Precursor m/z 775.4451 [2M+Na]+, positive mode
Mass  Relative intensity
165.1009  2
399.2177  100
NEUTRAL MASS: 376.2275
FORMULA: C20H29FN4O2
INSTRUMENT: Bruker timsTOF Pro 2
COLLISION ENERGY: 60 eV
CCS: 278.9
